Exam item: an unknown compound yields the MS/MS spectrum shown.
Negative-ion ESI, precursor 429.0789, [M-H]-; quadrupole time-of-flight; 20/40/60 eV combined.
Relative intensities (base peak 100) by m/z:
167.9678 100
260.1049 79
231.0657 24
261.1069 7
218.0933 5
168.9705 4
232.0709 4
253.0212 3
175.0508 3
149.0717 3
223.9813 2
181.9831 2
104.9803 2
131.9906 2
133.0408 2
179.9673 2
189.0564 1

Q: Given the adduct [M-H]-, what is the neutral mass? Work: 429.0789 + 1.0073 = 430.0862 Da.
Of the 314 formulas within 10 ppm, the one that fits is C20H19ClN4O3S (-1.1 ppm, RDBE 13).
Fragment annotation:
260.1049 C13H14N3O3-, loss of C7H4ClNS
253.0212 C11H10ClN2OS-, loss of C9H8N2O2
218.0933 C11H12N3O2-, loss of C9H6ClNOS
167.9678 C7H3ClNS-, loss of C13H15N3O3
Q: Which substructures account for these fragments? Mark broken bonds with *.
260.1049 *C(=O)N(CC)CC(=O)Nc1ccc(NC(C)=O)cc1
253.0212 *CN(CC)C(=O)c1cc2c(Cl)cncc2s1
167.9678 *c1cc2c(Cl)cncc2s1
Confirmed: CCN(CC(=O)Nc1ccc(NC(C)=O)cc1)C(=O)c1cc2c(Cl)cncc2s1 (C20H19ClN4O3S).
